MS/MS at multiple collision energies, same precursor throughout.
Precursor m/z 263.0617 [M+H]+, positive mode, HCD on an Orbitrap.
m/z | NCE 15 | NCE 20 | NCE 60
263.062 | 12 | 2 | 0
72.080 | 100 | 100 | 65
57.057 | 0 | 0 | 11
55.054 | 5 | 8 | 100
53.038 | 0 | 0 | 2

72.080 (C4H10N+) is most intense at low collision energy but is overtaken by 55.054 (C4H7+) at high collision energy.
Empirical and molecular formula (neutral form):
C10H15ClN2O2S
Assigned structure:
CC(C)(CN)NS(=O)(=O)c1ccccc1Cl
